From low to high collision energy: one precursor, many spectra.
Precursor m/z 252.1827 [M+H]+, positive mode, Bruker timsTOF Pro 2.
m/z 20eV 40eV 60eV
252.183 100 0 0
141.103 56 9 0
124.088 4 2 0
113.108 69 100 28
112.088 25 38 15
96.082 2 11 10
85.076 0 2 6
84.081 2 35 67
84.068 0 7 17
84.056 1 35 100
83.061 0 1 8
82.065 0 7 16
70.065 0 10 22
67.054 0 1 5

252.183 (C12H22N5O+) rules the low-energy spectrum, and 84.056 (C3H6N3+) rules the high-energy one.
Fragmentation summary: 141.103 C7H13N2O+; 113.108 C6H13N2+; 112.088 C5H10N3+; 96.082 C6H10N+; 84.081 C5H10N+; 84.068 C4H8N2+; 84.056 C3H6N3+; 82.065 C5H8N+
Anyone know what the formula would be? C12H21N5O
Annotation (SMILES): CCC1C(=O)NCCN1Cc1c(C)nnn1CC
